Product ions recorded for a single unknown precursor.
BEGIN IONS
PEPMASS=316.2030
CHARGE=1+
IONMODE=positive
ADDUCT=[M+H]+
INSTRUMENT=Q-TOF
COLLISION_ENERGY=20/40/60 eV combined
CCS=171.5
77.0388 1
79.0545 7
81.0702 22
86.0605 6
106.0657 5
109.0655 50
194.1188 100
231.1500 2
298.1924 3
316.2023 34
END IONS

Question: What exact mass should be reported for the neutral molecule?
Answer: 315.1947
Question: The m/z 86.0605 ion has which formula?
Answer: C4H8NO+
Question: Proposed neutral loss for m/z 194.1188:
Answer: C7H10N2
Question: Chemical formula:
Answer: C18H25N3O2
Question: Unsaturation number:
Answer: 8
Question: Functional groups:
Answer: amide; lactam; pyridine
Question: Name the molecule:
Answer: rac-(1R,2S)-2-(2-oxopyrrolidin-1-yl)-N-[2-(pyridin-2-yl)ethyl]cyclohexane-1-carboxamide
Question: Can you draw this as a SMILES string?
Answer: C1CCC(=O)N1C1CCCCC1C(=O)NCCc1ccccn1
